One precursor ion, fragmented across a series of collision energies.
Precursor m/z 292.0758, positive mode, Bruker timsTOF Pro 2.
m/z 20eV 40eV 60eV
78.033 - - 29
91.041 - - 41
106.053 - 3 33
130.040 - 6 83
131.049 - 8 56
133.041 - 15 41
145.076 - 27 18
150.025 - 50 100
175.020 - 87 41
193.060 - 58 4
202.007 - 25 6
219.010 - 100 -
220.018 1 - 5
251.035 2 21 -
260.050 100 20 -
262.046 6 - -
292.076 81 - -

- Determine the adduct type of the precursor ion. [M+H]+
- Label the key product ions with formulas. 260.050 C12H10N3O2S+, 251.035 C10H9N3O3S+, 202.007 C9H4N3OS+, 130.040 C7H4N3+
- Top-ranked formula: C13H13N3O3S
- SMILES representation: c1(C)cc(C(=O)OC)c2c(=O)[nH]c(SCC=C)nc2n1
